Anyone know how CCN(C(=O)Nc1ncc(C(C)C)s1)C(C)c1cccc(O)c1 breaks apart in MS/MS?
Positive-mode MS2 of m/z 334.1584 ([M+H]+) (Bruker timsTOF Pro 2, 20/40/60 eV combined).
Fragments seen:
# large [above 30% of base peak]
143.064 [C6H11N2S+] / 121.065 [C8H9O+] / 214.101 [C9H16N3OS+]
# medium [5-30%]
77.039 [C6H5+] / 103.055 [C8H7+] / 169.043 [C7H9N2OS+] / 128.041 [C5H8N2S+] / 91.055 [C7H7+] / 93.070 [C7H9+] / 101.017 [C3H5N2S+] / 127.033 [C5H7N2S+]
CCS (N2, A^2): 180.0
